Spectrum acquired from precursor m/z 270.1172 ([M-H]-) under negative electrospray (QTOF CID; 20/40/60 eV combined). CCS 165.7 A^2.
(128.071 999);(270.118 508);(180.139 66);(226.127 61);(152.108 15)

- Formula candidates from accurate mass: C11H15F2N5O (0.0 ppm), C13H21NO3S (+1.0 ppm), C10H22FNO4S (-3.2 ppm), C8H22ClN5OS (+4.1 ppm), C14H14FN5 (+4.3 ppm); 18 CHNOPSFCl formulas within 10 ppm
- Formula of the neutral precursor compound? C13H21NO3S
- Which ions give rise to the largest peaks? 226.127 C12H20NOS-; 180.139 C11H18NO-; 128.071 C6H10NO2-
- Molecular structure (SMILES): O=C(O)C1CCCCN1C(=O)CC1CCSCC1
